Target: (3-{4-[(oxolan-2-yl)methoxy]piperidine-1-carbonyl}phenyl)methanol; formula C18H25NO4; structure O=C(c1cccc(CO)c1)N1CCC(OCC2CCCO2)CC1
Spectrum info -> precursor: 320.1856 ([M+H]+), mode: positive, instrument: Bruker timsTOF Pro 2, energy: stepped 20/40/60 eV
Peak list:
minor, below 5%:
77.0387 [C6H5+]
moderate, 5-30%:
107.0495 [C7H7O+],320.1860 [C18H26NO4+]
major, above 30% of base peak:
89.0388 [C7H5+],135.0446 [C8H7O2+],218.1180 [C13H16NO2+]
